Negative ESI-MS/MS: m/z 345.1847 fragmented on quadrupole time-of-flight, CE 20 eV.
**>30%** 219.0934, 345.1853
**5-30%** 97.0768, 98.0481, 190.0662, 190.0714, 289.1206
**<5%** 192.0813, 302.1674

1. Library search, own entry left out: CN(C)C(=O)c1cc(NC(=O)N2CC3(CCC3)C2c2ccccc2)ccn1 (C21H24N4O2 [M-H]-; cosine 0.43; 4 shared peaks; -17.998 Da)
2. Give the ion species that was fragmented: [M-H]-
3. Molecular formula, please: C17H23FN6O
4. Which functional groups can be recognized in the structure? urea; benzene ring; aryl fluoride
5. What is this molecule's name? 1-[(1-butyl-1H-1,2,3,4-tetrazol-5-yl)methyl]-3-{[1-(3-fluorophenyl)cyclopropyl]methyl}urea
6. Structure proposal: CCCCn1nnnc1CNC(=O)NCC1(c2cccc(F)c2)CC1
